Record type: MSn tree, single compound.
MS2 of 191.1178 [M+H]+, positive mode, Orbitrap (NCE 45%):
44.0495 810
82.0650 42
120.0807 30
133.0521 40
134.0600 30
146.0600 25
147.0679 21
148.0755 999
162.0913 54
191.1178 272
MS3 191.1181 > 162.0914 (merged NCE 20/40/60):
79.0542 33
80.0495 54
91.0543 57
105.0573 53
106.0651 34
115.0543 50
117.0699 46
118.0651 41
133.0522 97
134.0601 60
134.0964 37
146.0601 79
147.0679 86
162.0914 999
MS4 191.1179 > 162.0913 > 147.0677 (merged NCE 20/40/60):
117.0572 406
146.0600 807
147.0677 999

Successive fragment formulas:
C11H15N2O+ -(CH3N)-> C10H12NO+ -(CH3)-> C9H9NO+
FORMULA: C11H14N2O
NAME: Cytisine
SMILES: O=c1cccc2n1CC1CNCC2C1
